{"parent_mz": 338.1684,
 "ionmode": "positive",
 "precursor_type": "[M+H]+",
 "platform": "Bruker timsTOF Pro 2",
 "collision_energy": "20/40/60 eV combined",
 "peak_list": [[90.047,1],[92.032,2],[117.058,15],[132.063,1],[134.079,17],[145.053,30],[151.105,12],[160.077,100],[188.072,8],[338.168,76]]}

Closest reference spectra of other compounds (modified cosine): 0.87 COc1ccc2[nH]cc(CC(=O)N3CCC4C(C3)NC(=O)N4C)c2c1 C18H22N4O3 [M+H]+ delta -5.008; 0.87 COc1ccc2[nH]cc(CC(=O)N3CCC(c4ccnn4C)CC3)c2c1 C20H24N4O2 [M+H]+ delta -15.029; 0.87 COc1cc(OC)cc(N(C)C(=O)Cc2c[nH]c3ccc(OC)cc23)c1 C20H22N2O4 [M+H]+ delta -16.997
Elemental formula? C17H21F2N3O2
Label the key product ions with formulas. 188.072 C11H10NO2+, 151.105 C6H13F2N2+, 134.079 C6H10F2N+
Best-matching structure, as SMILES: COc1ccc2[nH]cc(CC(=O)NC3CCN(CC(F)F)C3)c2c1
